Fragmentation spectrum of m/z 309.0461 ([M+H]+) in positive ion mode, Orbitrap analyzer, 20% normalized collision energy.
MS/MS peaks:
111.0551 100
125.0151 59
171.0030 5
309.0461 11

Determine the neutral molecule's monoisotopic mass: 308.0386
Give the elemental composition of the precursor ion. C14H14ClN2O2S+
Major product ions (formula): 171.0030 C8H8ClS+; 125.0151 C7H6Cl+; 111.0551 C5H7N2O+
Annotation, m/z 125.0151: C7H6Cl+
Which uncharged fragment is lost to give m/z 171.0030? C6H6N2O2
Diagnostic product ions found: 125.0151 = chlorobenzyl
Top-ranked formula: C14H13ClN2O2S
Ring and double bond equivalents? 9
What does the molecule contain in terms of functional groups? amide, thioether, benzene ring, furan, aryl chloride
Compound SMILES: C(SCC(=O)NN=Cc1ccco1)c1ccccc1Cl
